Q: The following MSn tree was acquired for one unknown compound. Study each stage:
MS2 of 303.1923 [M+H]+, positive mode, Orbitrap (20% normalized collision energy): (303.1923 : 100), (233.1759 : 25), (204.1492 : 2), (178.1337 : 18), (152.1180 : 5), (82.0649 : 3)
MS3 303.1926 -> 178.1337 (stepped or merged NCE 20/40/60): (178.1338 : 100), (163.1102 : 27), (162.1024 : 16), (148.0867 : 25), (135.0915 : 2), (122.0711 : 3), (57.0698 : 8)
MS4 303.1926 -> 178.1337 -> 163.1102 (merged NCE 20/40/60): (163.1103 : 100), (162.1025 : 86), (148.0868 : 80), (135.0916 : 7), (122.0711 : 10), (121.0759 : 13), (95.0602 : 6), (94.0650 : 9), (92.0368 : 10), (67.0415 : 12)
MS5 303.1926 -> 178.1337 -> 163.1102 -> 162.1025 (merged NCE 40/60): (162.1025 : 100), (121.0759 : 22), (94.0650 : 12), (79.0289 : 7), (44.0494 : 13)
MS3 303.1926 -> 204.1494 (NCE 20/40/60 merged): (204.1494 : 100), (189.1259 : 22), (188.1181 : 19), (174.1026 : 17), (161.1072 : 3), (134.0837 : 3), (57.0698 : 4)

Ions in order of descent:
C15H23N6O+ -(C5H7N3O)-> C10H16N3+ -(CH3)-> C9H13N3+ -(H)-> C9H12N3+
C15H23N6O+ -(C3H5N3O)-> C12H18N3+
- What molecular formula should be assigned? C15H22N6O
- Best-matching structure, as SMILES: CC(C)(C)c1ccc(N2CCN(Cc3ncon3)CC2)nn1
